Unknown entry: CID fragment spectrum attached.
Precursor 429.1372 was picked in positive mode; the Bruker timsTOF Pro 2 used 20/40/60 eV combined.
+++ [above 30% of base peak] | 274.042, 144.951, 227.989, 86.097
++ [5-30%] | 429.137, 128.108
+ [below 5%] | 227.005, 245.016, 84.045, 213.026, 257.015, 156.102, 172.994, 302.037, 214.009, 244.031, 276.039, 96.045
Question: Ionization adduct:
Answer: [M+H]+
Question: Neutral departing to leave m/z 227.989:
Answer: C9H19N3O2
Question: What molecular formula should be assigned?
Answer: C18H25ClN4O4S
Question: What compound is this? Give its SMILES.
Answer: CC(=O)NC(C(=O)N1CC(CNC(=O)c2cc(Cl)cs2)(C(N)=O)C1)C(C)(C)C
Question: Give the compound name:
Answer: 3-{[(4-chlorothiophen-2-yl)formamido]methyl}-1-[(2R)-2-acetamido-3,3-dimethylbutanoyl]azetidine-3-carboxamide
